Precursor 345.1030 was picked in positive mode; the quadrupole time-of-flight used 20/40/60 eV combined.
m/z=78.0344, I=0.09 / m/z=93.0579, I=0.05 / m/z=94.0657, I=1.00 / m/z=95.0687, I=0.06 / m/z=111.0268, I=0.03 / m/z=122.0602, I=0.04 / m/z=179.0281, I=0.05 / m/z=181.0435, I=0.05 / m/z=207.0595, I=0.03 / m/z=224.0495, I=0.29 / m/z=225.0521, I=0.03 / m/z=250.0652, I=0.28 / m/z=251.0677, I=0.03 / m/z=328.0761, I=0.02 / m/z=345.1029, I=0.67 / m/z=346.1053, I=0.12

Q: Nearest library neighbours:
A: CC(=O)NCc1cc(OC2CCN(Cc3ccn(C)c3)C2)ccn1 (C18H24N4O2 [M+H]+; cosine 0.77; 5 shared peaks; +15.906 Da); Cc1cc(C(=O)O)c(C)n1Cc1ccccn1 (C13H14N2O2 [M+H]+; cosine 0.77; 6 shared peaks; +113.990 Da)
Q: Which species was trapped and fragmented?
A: [M+H]+
Q: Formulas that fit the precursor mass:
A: C13H23ClF2N2S2 (-0.6 ppm), C11H20O12 (+0.7 ppm), C16H16N4O3S (+4.1 ppm), C15H15F3N2O4 (-7.8 ppm); 93 CHNOPSFCl formulas within 10 ppm
Q: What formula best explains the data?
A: C16H16N4O3S
Q: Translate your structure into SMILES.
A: c1cccn1C(C)C(=O)Nc1nc(-c2cc(C(N)=O)oc2C)cs1
Q: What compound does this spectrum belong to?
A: 5-methyl-4-{2-[2-(1H-pyrrol-1-yl)propanamido]-1,3-thiazol-4-yl}furan-2-carboxamide
